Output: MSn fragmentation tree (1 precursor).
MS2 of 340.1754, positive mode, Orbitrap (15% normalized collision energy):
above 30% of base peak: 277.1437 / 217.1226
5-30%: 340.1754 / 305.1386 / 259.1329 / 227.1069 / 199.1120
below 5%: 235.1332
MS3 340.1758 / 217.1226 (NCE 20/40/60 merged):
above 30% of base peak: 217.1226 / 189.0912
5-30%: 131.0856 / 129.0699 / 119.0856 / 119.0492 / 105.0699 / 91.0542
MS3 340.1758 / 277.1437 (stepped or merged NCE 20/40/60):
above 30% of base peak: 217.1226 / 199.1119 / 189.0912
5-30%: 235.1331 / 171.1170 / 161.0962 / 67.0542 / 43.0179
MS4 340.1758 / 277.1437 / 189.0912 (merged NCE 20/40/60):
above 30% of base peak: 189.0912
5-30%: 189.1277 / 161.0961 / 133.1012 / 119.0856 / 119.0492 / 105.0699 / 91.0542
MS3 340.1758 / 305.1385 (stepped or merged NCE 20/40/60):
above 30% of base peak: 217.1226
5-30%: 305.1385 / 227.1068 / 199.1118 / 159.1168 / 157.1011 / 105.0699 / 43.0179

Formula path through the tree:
C17H26NO6+, minus C3H9NO4 gives C14H17O2+
C17H26NO6+, minus CH5NO2 gives C16H21O4+, minus C4H8O2 gives C12H13O2+
C17H26NO6+, minus H5NO gives C17H21O5+
adduct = [M+NH4]+
formula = C17H22O6
np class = Terpenoids > Sesquiterpenoids
smiles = C=C1CCC2C(OC(=O)C2(O)COC(C)=O)C2C(=C)C(O)CC12
name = Solstitialin A 13-acetate
main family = Asteraceae
